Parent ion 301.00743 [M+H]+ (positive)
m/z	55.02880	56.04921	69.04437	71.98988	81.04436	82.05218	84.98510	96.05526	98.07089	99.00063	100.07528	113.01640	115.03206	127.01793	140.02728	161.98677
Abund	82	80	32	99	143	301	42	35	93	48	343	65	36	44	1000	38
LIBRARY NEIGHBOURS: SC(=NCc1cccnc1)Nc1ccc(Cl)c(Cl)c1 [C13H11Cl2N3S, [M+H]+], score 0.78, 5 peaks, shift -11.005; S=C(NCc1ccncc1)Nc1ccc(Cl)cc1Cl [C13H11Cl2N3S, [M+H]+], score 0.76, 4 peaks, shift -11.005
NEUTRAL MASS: 300.0003
FORMULA: C11H10Cl2N4S
PRECURSOR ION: C11H11Cl2N4S+
FRAGMENTS: 140.02728 C5H6N3S+; 82.05218 C4H6N2+; 81.04436 C4H5N2+
SMILES: Cc1cc2n(n1)SC(Nc1cc(Cl)ccc1Cl)N2
INSTRUMENT: Orbitrap ID-X
COLLISION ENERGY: NCE 60%
